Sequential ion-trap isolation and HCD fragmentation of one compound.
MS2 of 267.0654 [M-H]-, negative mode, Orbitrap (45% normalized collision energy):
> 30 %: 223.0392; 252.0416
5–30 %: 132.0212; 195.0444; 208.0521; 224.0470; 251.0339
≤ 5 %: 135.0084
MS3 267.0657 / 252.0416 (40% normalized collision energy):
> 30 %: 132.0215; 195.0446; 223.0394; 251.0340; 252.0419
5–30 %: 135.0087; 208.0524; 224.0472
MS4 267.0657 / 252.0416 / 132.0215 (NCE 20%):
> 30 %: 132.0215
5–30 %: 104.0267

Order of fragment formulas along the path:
C16H11O4-, minus CH3 gives C15H8O4-, minus C7H4O2 gives C8H4O2-
Question: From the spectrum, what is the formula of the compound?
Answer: C16H12O4
Question: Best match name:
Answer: formononetin
Question: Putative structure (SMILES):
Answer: COc1ccc(-c2coc3cc(O)ccc3c2=O)cc1
Question: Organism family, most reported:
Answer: Fabaceae
